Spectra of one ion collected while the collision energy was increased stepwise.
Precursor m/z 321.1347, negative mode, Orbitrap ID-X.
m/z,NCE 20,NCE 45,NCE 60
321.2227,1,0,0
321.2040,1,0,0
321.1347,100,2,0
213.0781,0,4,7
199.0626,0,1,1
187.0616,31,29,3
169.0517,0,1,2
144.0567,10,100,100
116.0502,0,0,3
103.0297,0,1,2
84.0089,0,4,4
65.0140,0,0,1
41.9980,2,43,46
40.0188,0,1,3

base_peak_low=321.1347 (C18H17N4O2-); base_peak_high=144.0567 (C8H6N3-)
How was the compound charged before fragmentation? [M-H]-
Fragment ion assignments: 187.0616 C9H7N4O-, 144.0567 C8H6N3-, 41.9980 CNO-
Which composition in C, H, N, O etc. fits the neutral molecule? C18H18N4O2
Give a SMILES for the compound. O=C(NC(CO)Cc1ccccc1)c1cc(-c2ccccn2)n[nH]1
